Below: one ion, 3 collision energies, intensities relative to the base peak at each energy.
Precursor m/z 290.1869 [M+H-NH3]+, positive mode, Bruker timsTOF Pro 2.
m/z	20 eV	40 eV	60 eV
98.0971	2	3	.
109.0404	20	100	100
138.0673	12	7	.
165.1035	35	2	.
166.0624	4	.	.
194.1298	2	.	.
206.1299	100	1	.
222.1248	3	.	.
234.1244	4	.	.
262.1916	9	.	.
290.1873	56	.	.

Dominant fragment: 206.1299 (C11H16N3O+) at low energy, 109.0404 (C5H5N2O+) at high energy.
1. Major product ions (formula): 206.1299 C11H16N3O+, 165.1035 C9H13N2O+, 109.0404 C5H5N2O+
2. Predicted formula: C16H26N4O2
3. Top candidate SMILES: Cc1cc(C(=O)N(CC(N)=O)C2CCCC2)nn1C(C)(C)C
